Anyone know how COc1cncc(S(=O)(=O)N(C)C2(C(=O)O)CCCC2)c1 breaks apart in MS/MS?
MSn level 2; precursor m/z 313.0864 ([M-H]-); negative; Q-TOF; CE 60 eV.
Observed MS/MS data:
93.0214 (100), 93.9962 (6), 108.0450 (38), 109.0162 (2), 110.0242 (18), 121.0412 (18), 122.0482 (13), 157.9909 (5)
Ion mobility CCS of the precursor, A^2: 164.7
